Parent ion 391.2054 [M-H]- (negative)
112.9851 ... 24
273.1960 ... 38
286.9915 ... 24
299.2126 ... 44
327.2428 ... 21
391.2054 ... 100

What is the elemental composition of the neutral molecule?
C21H32N2O3S
Name:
N-[1-(4-tert-butylphenyl)cyclopentyl]-2-(1,1-dioxo-1lambda6-thiomorpholin-4-yl)acetamide
Proposed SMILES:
CC(C)(C)c1ccc(C2(NC(=O)CN3CCS(=O)(=O)CC3)CCCC2)cc1
Which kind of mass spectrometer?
Orbitrap ID-X
CE:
20% (normalized)
